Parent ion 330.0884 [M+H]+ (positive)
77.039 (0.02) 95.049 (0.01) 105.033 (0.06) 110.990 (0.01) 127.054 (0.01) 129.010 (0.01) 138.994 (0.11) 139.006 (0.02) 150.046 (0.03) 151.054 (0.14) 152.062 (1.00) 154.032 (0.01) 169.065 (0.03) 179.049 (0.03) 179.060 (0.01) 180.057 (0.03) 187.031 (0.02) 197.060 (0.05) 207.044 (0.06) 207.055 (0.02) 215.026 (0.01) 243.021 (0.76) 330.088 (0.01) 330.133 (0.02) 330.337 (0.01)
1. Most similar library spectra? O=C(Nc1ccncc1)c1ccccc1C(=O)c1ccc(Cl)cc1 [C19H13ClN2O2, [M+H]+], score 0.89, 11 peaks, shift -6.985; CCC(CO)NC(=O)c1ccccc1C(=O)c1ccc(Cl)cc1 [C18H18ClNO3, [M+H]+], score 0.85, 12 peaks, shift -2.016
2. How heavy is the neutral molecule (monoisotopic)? 329.0819
3. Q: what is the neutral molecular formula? C18H16ClNO3
4. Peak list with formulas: 243.021 C14H8ClO2+, 152.062 C12H8+, 151.054 C12H7+
5. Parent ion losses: C4H9NO (morpholine) to 243.021
6. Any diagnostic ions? 105.033 = benzoyl
7. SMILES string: O=C(c1ccc(Cl)cc1)c1ccccc1C(=O)N1CCOCC1
8. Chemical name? (4-chlorophenyl)[2-(4-morpholinylcarbonyl)phenyl]methanone
9. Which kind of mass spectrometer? Orbitrap ID-X, MSn scans merged into one pseudo-MS2
10. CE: stepped or merged NCE 15/20/40/60
